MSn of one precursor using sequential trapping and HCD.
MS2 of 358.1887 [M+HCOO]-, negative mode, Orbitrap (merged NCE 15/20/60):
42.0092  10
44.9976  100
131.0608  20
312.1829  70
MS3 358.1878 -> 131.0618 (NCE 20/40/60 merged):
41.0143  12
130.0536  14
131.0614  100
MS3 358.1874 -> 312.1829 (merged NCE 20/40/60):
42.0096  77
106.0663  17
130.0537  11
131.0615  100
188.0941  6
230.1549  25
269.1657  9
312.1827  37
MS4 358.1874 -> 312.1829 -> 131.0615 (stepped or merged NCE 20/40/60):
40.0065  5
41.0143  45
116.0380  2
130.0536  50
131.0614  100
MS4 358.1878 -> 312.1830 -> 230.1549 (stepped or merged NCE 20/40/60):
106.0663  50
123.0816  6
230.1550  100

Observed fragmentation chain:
C18H24N5O3- -(CH2O2)-> C17H22N5O-
1. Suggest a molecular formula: C17H23N5O
2. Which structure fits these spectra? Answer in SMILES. Cc1ccc(-n2nnnc2CNC(=O)CCC2CCCC2)cc1
